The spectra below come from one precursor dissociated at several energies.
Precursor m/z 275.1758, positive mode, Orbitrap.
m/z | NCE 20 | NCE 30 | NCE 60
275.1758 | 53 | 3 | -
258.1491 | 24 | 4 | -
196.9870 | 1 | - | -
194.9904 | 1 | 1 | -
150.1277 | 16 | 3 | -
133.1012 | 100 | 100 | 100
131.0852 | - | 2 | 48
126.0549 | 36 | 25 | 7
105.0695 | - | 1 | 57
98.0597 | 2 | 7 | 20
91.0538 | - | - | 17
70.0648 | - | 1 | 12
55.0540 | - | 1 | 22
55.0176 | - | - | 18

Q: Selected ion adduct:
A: [M+H]+
Q: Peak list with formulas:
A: 258.1491 C16H20NO2+, 150.1277 C10H16N+, 133.1012 C10H13+, 131.0852 C10H11+, 126.0549 C6H8NO2+, 105.0695 C8H9+, 98.0597 C5H8NO+, 91.0538 C7H7+
Q: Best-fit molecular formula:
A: C16H22N2O2
Q: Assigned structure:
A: Cc1cccc(C)c1CCNC(=O)C1CCNC(=O)C1
